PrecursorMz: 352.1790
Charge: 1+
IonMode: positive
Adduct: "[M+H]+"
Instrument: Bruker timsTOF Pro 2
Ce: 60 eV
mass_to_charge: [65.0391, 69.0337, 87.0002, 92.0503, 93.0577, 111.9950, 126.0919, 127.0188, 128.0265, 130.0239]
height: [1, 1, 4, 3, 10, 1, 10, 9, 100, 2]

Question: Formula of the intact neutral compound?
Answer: C18H26ClN3O2
Question: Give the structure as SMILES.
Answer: CN(Cc1cc(Cl)cn1C)C(=O)C1CCC(NC(=O)C2CC2)CC1
